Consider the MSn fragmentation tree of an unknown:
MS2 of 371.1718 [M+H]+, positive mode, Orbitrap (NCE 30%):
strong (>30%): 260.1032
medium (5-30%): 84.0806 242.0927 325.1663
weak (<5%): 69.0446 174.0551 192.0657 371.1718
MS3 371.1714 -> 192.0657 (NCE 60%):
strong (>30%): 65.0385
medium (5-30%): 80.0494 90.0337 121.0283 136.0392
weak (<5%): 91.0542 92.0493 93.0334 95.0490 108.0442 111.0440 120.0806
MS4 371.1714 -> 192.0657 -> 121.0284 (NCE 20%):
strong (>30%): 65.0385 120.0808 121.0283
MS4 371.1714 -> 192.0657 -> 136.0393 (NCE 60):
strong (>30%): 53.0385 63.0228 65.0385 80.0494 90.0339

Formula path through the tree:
C19H23N4O4+ -(C9H13N3O)-> C10H10NO3+ -(C3H5NO)-> C7H5O2+
C19H23N4O4+ -(C9H13N3O)-> C10H10NO3+ -(C3H4O)-> C7H6NO2+
Question: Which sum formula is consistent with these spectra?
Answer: C19H22N4O4
Question: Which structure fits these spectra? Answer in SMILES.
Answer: O=C(CCn1ccnc1)Nc1cccc(C(=O)N2CCCCC2C(=O)O)c1
